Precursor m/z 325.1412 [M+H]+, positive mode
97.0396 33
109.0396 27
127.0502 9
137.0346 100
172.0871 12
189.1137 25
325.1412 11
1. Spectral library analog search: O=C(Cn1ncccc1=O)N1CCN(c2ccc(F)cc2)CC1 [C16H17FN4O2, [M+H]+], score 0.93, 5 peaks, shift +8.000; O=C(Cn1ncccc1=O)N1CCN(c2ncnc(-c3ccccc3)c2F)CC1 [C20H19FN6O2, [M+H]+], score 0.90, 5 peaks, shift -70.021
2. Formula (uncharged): C16H16N6O2
3. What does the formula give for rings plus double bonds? 12
4. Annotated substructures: amide, pyridine, pyrazole
5. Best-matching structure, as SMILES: Cn1nccc1-c1cncc(CNC(=O)Cn2ncccc2=O)c1
6. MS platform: Orbitrap ID-X
7. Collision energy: 30% (normalized)
